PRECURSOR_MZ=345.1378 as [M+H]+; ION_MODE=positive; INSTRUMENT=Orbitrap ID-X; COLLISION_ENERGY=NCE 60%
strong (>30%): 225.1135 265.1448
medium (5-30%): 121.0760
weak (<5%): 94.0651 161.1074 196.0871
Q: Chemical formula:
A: C17H20N4O2S
Q: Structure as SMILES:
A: CS(=O)(=O)C1CCN(c2nc(-c3cccnc3)nc3c2CCC3)C1
